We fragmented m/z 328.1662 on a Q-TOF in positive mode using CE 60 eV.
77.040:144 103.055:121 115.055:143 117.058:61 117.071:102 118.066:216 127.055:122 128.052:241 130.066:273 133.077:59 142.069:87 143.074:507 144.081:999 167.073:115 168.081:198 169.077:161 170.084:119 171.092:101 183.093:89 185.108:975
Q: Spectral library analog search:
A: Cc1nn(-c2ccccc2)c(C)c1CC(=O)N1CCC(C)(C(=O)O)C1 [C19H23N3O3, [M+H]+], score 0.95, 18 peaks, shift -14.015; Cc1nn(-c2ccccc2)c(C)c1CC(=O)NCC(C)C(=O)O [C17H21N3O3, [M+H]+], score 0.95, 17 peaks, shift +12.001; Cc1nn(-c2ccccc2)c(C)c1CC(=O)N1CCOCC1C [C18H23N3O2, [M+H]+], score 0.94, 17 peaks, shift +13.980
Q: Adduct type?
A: [M+H]+
Q: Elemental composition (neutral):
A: C18H21N3O3
Q: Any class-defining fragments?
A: 77.040 = phenyl
Q: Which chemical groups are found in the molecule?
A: carboxylic acid; amide; benzene ring; pyrrolidine; pyrazole
Q: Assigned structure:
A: Cc1nn(-c2ccccc2)c(C)c1CC(=O)N1CCC(C(=O)O)C1
